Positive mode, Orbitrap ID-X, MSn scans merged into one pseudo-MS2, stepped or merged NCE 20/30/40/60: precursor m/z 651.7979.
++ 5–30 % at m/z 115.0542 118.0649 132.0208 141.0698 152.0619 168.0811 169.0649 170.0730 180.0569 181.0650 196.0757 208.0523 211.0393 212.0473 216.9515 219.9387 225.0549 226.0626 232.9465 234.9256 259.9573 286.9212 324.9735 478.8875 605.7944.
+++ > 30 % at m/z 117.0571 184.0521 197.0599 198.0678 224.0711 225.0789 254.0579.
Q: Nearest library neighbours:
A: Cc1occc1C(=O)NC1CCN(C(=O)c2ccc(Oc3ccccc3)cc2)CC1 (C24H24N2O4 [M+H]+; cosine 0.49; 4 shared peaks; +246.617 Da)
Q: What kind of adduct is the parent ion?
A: [M+H]+
Q: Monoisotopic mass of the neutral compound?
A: 650.7901
Q: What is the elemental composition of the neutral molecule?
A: C15H12I3NO4
Q: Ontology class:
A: Amino acids, peptides, and analogues
Q: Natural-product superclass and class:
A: Amino acids and Peptides; Small peptides
Q: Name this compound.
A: liothyronine
Q: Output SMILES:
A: C(c1cc(I)c(Oc2ccc(O)c(I)c2)c(I)c1)C(N)C(=O)O
Q: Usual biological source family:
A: Hominidae
